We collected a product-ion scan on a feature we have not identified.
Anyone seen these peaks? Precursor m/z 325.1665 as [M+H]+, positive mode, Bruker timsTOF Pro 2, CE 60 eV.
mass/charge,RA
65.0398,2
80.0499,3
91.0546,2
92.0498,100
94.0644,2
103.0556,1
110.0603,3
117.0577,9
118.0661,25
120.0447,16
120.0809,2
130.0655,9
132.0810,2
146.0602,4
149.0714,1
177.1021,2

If [M+H]+ is correct, the neutral compound is 325.1665 - 1.0073 = 324.1592 Da.
Accurate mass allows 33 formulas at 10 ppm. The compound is C18H20N4O2 (+1.8 ppm, 11 rings plus double bonds).
Formulas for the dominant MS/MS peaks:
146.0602 C9H8NO+, loss of C9H13N3O
130.0655 C9H8N+, loss of C9H13N3O2
120.0447 C7H6NO+, loss of C11H15N3O
118.0661 C8H8N+, loss of C10H13N3O2
117.0577 C8H7N+, loss of C10H14N3O2
92.0498 C6H6N+, loss of C12H15N3O2
Fragment-to-structure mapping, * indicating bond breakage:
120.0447 *C(=O)c1cncc(C)c1
92.0498 *c1cncc(C)c1
In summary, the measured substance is Cc1cncc(C(=O)NCC2CC(=O)N(C)C2c2cccnc2)c1, of composition C18H20N4O2.
